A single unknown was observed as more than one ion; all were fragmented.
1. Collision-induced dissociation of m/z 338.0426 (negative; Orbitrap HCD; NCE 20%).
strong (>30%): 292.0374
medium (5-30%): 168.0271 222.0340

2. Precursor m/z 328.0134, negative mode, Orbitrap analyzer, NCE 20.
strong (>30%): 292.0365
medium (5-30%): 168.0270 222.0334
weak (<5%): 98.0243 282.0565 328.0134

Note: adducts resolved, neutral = 293.0444 from 338.0426 as [M+HCOO]-, 293.0440 from 328.0134 as [M+Cl]-.
- Which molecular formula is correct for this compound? C10H10F3N3O2S
- Main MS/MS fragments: from the [M+HCOO]- precursor, 292.0374 C10H9F3N3O2S-; 222.0340 C9H8N3O2S-
- In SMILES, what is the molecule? N(CC(C)(O)C(F)(F)F)C(=O)c1csc2cncn12
